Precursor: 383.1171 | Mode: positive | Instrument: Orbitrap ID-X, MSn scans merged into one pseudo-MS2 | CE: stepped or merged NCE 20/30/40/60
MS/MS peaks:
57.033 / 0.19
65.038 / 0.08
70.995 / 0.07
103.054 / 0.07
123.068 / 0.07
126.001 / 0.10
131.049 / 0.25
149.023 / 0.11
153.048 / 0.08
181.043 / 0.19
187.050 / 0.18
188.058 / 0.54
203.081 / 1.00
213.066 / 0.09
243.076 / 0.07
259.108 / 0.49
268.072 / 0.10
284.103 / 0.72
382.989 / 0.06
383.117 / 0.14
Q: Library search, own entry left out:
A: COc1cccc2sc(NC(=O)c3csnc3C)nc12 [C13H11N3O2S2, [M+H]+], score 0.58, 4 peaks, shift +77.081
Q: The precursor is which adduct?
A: [M+H]+
Q: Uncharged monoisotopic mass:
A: 382.1100
Q: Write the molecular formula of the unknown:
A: C19H18N4O3S
Q: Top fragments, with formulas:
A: 284.103 C15H14N3O3+, 268.072 C14H10N3O3+, 213.066 C12H9N2O2+, 203.081 C11H11N2O2+, 188.058 C10H8N2O2+, 187.050 C10H7N2O2+, 181.043 C8H9N2OS+, 126.001 C5H4NOS+
Q: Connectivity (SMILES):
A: COc1ccccc1-c1ccc(=O)n(C2CN(C(=O)c3scnc3C)C2)n1
